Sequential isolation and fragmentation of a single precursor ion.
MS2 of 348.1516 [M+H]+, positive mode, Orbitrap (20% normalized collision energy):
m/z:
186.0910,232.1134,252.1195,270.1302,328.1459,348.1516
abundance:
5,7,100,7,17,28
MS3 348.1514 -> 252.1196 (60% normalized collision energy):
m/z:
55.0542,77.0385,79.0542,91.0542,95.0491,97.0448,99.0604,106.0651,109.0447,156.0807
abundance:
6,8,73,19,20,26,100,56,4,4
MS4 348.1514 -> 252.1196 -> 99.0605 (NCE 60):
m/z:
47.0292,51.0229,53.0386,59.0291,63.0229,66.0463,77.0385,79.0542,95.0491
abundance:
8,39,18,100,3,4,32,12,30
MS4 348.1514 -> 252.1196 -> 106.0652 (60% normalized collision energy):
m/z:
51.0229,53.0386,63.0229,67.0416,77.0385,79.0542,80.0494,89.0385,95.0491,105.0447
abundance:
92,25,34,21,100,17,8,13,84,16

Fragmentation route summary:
C18H20F2N3O2+ -(C4H4N2O)-> C14H16F2NO+ -(C8H8FNO)-> C6H8F+
C18H20F2N3O2+ -(C4H4N2O)-> C14H16F2NO+ -(C7H8F2O)-> C7H8N+
Formula: C18H19F2N3O2
Smiles: O=C(Nc1cccc(Cn2cccnc2=O)c1)C1CCCC(F)(F)C1
